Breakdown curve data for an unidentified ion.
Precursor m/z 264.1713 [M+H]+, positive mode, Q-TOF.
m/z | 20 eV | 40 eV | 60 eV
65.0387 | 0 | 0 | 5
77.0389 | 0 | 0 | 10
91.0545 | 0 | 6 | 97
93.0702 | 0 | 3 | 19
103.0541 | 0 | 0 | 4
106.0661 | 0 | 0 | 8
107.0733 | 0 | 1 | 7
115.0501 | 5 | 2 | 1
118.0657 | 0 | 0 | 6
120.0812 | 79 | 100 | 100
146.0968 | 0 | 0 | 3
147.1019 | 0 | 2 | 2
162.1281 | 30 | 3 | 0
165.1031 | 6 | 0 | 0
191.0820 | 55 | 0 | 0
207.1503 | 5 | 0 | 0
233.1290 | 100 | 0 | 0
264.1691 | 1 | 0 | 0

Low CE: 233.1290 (C13H17N2O2+) most intense. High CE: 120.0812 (C8H10N+) most intense.
formula	C14H21N3O2
smiles	CNC(=O)NC(=O)CN(c1ccccc1C)C(C)C
